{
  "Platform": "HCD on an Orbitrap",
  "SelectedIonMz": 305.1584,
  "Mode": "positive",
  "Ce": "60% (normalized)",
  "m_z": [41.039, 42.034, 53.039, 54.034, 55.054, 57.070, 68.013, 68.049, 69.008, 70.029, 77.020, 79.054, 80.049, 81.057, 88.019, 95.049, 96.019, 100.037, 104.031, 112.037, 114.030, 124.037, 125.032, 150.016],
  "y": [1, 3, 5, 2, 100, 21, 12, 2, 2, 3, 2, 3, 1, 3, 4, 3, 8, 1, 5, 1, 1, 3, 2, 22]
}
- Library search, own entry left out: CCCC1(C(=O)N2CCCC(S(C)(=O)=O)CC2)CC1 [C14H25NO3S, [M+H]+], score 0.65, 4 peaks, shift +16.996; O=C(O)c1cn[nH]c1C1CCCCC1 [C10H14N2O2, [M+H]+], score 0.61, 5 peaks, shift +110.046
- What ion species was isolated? [M+H]+
- Neutral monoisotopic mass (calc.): 304.1511
- Give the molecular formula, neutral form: C13H19F3N4O
- Which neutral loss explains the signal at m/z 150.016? C8H17N3
- Marker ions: 57.070 = butyl cation
- Structural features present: amide, trifluoromethyl
- Molecular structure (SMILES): CC(C)(C)n1cc(C(=O)N(CC(F)(F)F)C2CCC2)nn1
